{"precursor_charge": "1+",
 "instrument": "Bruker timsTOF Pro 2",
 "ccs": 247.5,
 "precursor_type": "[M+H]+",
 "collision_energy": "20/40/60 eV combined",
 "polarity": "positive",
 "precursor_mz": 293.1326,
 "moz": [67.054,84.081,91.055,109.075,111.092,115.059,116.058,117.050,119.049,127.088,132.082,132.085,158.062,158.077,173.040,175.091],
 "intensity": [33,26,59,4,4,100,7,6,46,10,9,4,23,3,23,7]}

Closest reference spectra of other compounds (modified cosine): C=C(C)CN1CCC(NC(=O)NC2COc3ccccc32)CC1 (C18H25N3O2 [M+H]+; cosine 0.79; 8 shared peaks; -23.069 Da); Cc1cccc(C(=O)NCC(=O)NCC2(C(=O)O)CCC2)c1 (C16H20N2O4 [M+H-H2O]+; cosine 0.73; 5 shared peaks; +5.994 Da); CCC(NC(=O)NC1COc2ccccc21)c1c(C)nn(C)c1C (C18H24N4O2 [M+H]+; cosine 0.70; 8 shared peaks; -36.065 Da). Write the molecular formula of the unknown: C15H20N2O2S. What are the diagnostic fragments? 91.055 = benzyl/tropylium. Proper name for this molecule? 1-(2,3-dihydro-1-benzofuran-3-yl)-3-[2-(methylsulfanyl)cyclopentyl]urea. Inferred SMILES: CSC1CCCC1NC(=O)NC1COc2ccccc21.
